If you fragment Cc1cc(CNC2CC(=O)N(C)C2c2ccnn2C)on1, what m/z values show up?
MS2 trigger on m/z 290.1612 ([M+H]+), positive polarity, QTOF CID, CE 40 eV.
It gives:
[83.061,10]
[95.061,100]
[96.045,69]
[119.061,14]
[121.077,10]
[134.072,13]
[163.075,10]
[165.066,35]
